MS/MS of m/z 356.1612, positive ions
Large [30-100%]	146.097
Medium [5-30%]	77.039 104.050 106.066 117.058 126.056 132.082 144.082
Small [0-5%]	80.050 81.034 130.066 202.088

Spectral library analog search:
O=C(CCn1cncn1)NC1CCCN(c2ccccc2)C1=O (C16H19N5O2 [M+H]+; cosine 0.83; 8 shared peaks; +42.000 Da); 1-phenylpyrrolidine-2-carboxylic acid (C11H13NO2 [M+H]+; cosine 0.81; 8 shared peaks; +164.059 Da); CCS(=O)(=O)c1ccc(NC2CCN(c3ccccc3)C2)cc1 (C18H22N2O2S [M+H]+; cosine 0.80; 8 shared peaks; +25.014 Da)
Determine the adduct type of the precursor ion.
[M+H]+
Possible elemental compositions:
C19H21N3O4 (+2.0 ppm), C13H26ClN3O6 (+8.2 ppm), C15H23FN5O2P (-9.6 ppm); 57 CHNOPSFCl formulas within 10 ppm
Empirical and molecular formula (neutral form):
C19H21N3O4
Top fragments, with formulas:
146.097 C10H12N+, 132.082 C9H10N+, 106.066 C7H8N+, 104.050 C7H6N+, 77.039 C6H5+
Motif-indicating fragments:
77.039 = phenyl
Functional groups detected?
amide; lactam; alcohol; benzene ring
Resolved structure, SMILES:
O=C(C1CCCN(c2ccccc2)C1=O)N1CC(c2cc(CO)on2)C1
Instrument:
Bruker timsTOF Pro 2
Collision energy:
60 eV
CCS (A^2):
187.9
